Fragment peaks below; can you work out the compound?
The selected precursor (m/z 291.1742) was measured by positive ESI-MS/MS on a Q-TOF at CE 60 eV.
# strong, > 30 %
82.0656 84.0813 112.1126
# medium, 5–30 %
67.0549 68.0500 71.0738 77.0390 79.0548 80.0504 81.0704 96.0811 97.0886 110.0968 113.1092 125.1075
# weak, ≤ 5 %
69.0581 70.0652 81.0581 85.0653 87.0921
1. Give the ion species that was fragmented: [M+H]+
2. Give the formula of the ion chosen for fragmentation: C13H27N2O3S+
3. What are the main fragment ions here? 112.1126 C7H14N+, 97.0886 C6H11N+, 96.0811 C6H10N+, 84.0813 C5H10N+, 82.0656 C5H8N+
4. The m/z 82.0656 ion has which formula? C5H8N+
5. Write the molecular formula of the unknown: C13H26N2O3S
6. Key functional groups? tertiary amine, sulfonamide, pyrrolidine
7. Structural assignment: CCN1CC(C)C(NS(=O)(=O)CC2CCCCO2)C1
